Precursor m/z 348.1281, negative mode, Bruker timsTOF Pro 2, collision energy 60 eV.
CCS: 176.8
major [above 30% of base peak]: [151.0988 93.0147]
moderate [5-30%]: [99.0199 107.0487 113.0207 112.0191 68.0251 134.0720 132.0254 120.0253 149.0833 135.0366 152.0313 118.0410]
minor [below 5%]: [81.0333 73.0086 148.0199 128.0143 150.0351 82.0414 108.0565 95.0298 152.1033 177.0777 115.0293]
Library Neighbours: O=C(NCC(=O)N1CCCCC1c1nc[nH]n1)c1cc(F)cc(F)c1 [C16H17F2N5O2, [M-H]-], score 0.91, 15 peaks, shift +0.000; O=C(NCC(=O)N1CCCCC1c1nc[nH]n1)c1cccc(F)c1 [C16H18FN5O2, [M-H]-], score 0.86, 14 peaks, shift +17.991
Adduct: [M-H]-
Candidate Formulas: C16H17F2N5O2 (+1.0 ppm), C12H24N5O3PS (+4.7 ppm), C9H22F3N7S2 (+6.7 ppm), C10H24FN3O7S (+10.0 ppm); 64 CHNOPSFCl formulas within 10 ppm
Formula: C16H17F2N5O2
Smiles: O=C(NCC(=O)N1CCCCC1c1nc[nH]n1)c1ccc(F)cc1F
